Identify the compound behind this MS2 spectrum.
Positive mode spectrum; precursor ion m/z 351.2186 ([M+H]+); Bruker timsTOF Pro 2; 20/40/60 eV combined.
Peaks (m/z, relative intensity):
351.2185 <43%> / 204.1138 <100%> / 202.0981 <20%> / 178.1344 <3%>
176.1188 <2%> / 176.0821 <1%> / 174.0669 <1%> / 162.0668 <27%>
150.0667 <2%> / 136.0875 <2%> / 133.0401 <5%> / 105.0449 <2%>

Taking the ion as [M+H]+, the neutral mass is 351.2186 - 1.0073 = 350.2113 Da.
Candidates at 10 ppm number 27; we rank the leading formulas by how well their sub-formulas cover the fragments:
C18H27FN4O2 -1.4 ppm, 100%
C21H26N4O +1.9 ppm, 100%
C18H30N4OS -7.7 ppm, 100%
C13H28ClFN8 +1.1 ppm, 73%
Fragment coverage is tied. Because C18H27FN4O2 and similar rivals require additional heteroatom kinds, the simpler C21H26N4O is chosen (+1.9 ppm; RDBE 11).
Key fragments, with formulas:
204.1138 C11H14N3O+, loss of C10H13N
202.0981 C11H12N3O+, loss of C10H15N
178.1344 C10H16N3+, loss of C11H11NO
162.0668 C8H8N3O+, loss of C13H19N
133.0401 C7H5N2O+, loss of C14H22N2
Product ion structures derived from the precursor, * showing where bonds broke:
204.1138 *C(=O)Nc1ccc(N2CCCC2)nc1C
202.0981 *C(=O)Nc1ccc(N2CCCC2)nc1C
178.1344 *Nc1ccc(N2CCCC2)nc1C
133.0401 *C(=O)Nc1ccc(*)nc1C
The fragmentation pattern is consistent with Cc1nc(N2CCCC2)ccc1NC(=O)NC1(C)Cc2ccccc2C1, formula C21H26N4O.
